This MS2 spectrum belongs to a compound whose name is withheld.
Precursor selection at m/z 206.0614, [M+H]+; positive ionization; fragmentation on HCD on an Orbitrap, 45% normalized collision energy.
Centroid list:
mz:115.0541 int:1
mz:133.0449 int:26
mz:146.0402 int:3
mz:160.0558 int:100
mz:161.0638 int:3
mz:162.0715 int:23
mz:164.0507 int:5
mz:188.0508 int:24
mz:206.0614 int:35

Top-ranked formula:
C11H8FNO2
Please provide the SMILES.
Cc1nc2cc(F)ccc2cc1C(=O)O
